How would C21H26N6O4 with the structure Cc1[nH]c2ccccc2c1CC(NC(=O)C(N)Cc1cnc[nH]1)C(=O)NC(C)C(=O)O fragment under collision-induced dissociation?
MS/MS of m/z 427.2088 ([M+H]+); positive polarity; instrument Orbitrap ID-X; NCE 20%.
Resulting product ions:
- mass=110.0711, height=84 [C5H8N3+]
- mass=138.0662, height=6 [C6H8N3O+]
- mass=144.0810, height=5 [C10H10N+]
- mass=173.1074, height=14 [C11H13N2+]
- mass=195.0876, height=19 [C8H11N4O2+]
- mass=248.1141, height=6 [C11H14N5O2+]
- mass=273.1237, height=100 [C15H17N2O3+]
- mass=290.1500, height=60 [C15H20N3O3+]
- mass=310.1664, height=51 [C17H20N5O+]
- mass=338.1610, height=38 [C18H20N5O2+]
- mass=356.1706, height=4
- mass=427.2084, height=38 [C21H27N6O4+]
